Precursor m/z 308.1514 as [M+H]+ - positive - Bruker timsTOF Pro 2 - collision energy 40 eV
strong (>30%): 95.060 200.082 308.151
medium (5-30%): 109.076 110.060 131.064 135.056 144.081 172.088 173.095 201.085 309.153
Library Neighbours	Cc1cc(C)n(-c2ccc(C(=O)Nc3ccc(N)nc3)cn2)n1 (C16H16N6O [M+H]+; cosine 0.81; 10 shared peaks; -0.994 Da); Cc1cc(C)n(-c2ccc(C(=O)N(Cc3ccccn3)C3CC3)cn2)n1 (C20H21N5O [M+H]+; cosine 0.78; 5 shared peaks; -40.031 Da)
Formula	C17H17N5O
Fragments	200.082 C11H10N3O+, 172.088 C10H10N3+, 135.056 C7H7N2O+, 109.076 C6H9N2+, 95.060 C5H7N2+
Smiles	Cc1ccc(NC(=O)c2ccc(-n3nc(C)cc3C)nc2)cn1
